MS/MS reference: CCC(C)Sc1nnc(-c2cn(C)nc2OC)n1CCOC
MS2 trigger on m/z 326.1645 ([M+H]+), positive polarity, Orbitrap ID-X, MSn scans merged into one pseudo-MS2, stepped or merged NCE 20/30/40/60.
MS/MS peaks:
strong (>30%): 270.1020 59.0490 238.0757
medium (5-30%): 326.1641 212.0601 197.0365 124.0504 223.0523
